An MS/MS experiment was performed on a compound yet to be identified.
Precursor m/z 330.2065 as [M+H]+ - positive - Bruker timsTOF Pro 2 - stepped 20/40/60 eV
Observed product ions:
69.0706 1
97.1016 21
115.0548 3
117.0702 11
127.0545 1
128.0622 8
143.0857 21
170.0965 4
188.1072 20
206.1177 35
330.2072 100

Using [M+H]+, the arithmetic 330.2065 - 1.0073 gives 329.1992 Da for M.
The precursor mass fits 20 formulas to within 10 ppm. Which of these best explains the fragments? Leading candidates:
C20H27NO3 +0.4 ppm, 99%
C10H25F2N7O3 +1.6 ppm, 81%
C16H23N7O +8.6 ppm, 71%
Final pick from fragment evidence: C20H27NO3, at +0.4 ppm, RDBE 8.
Going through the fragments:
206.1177 C12H16NO2+, loss of C8H12O
188.1072 C12H14NO+, loss of C8H14O2
170.0965 C12H12N+, loss of C8H16O3
143.0857 C11H11+, loss of C9H17NO3
128.0622 C10H8+, loss of C10H20NO3
117.0702 C9H9+, loss of C11H19NO3
97.1016 C7H13+, loss of C13H15NO3
Confirmed: CC1CCCC(C(=O)N2CCC(c3ccccc3C(=O)O)CC2)C1 (C20H27NO3).
